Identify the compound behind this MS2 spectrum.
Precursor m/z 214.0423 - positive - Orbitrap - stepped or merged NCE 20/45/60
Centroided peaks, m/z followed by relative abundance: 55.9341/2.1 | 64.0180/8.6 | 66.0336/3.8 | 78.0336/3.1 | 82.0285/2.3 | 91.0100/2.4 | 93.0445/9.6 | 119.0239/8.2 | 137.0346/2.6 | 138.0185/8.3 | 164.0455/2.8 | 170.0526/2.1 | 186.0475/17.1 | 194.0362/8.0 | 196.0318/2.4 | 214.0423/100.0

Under [M+H]+, neutral M equals 214.0423 - 1.0073 = 213.0350 Da.
Mass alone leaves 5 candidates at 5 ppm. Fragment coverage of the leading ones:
C8H5F2N3O2 +0.2 ppm, 88%
C9H9FNO2P -2.2 ppm, 21%
C10H9ClFNO -3.0 ppm, 21%
C11H7N3S -4.9 ppm, 30%
Second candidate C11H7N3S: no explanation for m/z 186.0475. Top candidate C8H5F2N3O2: C7H6F2N3O+.
Result: C8H5F2N3O2 explains the most MS/MS signal at +0.2 ppm, RDBE 7.
Fragment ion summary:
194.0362 C8H5FN3O2+, loss of hydrogen fluoride (FH)
186.0475 C7H6F2N3O+, loss of carbon monoxide (CO)
Formula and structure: C8H5F2N3O2; O=C(O)c1ccc2nnc(C(F)F)n2c1
